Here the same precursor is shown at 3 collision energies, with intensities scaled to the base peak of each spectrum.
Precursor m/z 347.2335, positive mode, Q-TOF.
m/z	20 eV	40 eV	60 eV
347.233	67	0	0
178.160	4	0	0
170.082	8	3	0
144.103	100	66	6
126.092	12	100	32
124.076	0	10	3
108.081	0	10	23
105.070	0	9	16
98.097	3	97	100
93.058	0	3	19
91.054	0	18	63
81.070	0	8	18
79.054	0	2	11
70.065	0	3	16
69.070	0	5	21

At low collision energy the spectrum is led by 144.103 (C7H14NO2+); at high energy, 98.097 (C6H12N+) takes over.
1. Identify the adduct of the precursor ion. [M+H]+
2. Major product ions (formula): 144.103 C7H14NO2+, 126.092 C7H12NO+, 108.081 C7H10N+, 105.070 C8H9+, 98.097 C6H12N+, 93.058 C6H7N+, 91.054 C7H7+, 81.070 C6H9+
3. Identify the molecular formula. C20H30N2O3
4. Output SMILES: CC(C)C(CNC(=O)N1CCC(C(=O)O)C(C)C1)Cc1ccccc1
